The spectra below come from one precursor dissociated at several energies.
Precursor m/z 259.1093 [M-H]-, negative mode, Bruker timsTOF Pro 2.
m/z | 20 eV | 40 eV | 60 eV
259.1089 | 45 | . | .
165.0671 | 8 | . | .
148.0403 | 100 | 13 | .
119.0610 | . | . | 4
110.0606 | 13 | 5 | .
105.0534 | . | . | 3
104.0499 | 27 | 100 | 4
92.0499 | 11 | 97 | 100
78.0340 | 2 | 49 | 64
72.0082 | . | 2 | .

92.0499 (C6H6N-) becomes the base peak at high energy, while 148.0403 (C8H6NO2-) holds that role at low energy.
Formula: C14H16N2O3
Smiles: O=C(NC(Cc1ccncc1)C(=O)O)C1CC=CC1
